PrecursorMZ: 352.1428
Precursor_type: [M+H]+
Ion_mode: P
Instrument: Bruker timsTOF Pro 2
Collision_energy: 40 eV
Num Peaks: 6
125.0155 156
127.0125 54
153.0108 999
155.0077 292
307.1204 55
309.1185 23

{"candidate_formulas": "C17H22ClN3O3 (+1.6 ppm), C14H23ClFN3O4 (-1.7 ppm), C13H23F5NO2P (-8.9 ppm); 68 CHNOPSFCl formulas within 10 ppm", "formula": "C17H22ClN3O3", "fragments": "307.1204 C16H20ClN2O2+, 153.0108 C8H6ClO+, 125.0155 C7H6Cl+", "smiles": "Cc1cc(Cl)ccc1C(=O)N1CCN(C2(C(N)=O)CCOC2)CC1"}
